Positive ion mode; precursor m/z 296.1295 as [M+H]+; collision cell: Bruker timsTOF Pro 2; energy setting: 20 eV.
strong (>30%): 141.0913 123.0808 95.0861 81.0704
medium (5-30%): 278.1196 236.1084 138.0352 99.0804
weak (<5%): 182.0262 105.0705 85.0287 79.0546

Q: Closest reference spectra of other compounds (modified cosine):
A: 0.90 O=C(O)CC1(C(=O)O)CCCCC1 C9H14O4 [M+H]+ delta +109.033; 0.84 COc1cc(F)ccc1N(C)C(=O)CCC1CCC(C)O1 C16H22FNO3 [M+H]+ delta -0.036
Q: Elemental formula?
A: C15H18FNO4
Q: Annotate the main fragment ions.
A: 141.0913 C8H13O2+, 123.0808 C8H11O+, 81.0704 C6H9+
Q: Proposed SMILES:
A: CC1CCC(CCC(=O)Nc2ccc(C(=O)O)cc2F)O1
